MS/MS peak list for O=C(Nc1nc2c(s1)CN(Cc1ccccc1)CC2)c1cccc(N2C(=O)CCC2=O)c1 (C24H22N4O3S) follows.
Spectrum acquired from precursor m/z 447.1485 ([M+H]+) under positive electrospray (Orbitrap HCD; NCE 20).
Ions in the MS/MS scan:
{91.0537, 2} (C7H7+), {120.0801, 9}, {202.0499, 9} (C11H8NO3+), {328.0748, 100} (C16H14N3O3S+), {447.1481, 5} (C24H23N4O3S+)
